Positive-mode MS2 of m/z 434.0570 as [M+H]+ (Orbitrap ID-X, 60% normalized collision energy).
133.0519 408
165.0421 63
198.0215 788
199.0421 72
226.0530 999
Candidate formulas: C19H16ClN3O5S (-0.5 ppm), C27H12ClNO3 (-2.0 ppm), C17H13Cl2F4N5 (+3.0 ppm); 155 CHNOPSFCl formulas within 5 ppm. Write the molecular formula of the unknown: C19H16ClN3O5S. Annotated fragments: 226.0530 C10H12NO3S+; 199.0421 C9H11O3S+; 198.0215 C8H8NO3S+. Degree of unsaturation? 13. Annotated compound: 4-{[3-(2-CHLOROPHENYL)-1,2,4-OXADIAZOL-5-YL]METHYL}-6-(ETHANESULFONYL)-3,4-DIHYDRO-2H-1,4-BENZOXAZIN-3-ONE. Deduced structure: CCS(=O)(=O)c1ccc2c(c1)N(Cc1nc(-c3ccccc3Cl)no1)C(=O)CO2.
